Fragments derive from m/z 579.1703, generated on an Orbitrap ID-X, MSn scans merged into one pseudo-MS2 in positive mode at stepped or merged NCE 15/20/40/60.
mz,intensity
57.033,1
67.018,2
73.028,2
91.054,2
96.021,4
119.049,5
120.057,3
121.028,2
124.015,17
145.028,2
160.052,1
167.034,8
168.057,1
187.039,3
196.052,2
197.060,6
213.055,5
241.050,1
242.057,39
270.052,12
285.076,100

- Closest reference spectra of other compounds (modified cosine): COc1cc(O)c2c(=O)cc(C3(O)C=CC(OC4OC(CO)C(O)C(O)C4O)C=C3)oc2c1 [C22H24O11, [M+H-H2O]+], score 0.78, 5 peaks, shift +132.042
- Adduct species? [M+H]+
- State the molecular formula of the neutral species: C27H30O14
- Class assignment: Phenylpropanoids and polyketides / Flavonoids
- Compound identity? Yuankanin
- Top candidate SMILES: COc1cc(OC2OC(COC3OCC(O)C(O)C3O)C(O)C(O)C2O)c2c(=O)cc(-c3ccc(O)cc3)oc2c1
- Which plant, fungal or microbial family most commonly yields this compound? Thymelaeaceae
